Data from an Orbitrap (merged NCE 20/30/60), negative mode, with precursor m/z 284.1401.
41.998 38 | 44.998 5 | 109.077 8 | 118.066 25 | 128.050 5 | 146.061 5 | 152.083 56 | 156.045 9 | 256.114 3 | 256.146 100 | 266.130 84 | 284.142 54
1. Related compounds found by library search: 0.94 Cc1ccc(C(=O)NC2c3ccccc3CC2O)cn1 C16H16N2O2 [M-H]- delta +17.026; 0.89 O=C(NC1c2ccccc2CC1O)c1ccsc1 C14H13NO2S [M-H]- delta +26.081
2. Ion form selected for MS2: [M-H]-
3. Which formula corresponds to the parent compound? C16H19N3O2
4. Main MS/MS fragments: 266.130 C16H16N3O-, 256.146 C15H18N3O-, 152.083 C7H10N3O-
5. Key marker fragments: 41.998 = cyanate
6. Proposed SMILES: CCc1nn(C)cc1C(=O)NC1c2ccccc2CC1O
